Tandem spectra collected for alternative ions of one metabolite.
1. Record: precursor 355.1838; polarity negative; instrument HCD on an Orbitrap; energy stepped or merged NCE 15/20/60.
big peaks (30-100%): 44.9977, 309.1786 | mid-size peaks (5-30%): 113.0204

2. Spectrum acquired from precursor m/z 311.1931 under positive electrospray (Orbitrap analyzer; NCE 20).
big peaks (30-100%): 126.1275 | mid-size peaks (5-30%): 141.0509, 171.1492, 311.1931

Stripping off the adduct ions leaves 310.1856 from 355.1838 as [M+HCOO]-; 310.1858 from 311.1931 as [M+H]+.
FORMULA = C17H24F2N2O
FRAGMENTS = from the [M+HCOO]- precursor, 309.1786 C17H23F2N2O-, 113.0204 C6H3F2-
SMILES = CC(NC(=O)C(N)CC1CCCCC1)c1ccc(F)c(F)c1
